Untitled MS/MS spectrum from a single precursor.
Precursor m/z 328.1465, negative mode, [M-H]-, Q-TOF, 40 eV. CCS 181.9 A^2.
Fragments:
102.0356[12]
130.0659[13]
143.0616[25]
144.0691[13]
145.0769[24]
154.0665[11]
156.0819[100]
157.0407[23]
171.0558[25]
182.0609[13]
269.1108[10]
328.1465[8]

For [M-H]- the neutral molecule weighs 328.1465 + 1.0073 = 329.1538.
Elemental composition C21H19N3O (+2.9 ppm, RDBE 14), picked from 40 formulas within 10 ppm.
Annotated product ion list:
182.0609 C12H8NO-, loss of C9H10N2
171.0558 C10H7N2O-, loss of C11H11N
157.0407 C9H5N2O-, loss of C12H13N
156.0819 C11H10N-, loss of C10H8N2O
154.0665 C11H8N-, loss of C10H10N2O
145.0769 C9H9N2-, loss of C12H9NO
144.0691 C9H8N2-, loss of C12H10NO
143.0616 C9H7N2-, loss of C12H11NO
130.0659 C9H8N-, loss of C12H10N2O
Substructure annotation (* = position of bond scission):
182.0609 *C(=O)CCc1ccc2ccccc2n1
171.0558 *C(=O)Nc1c(C)[nH]c2ccccc12
157.0407 *C(=O)Nc1c(*)[nH]c2ccccc12
156.0819 *CCc1ccc2ccccc2n1
Output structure Cc1[nH]c2ccccc2c1NC(=O)CCc1ccc2ccccc2n1, formula C21H19N3O.
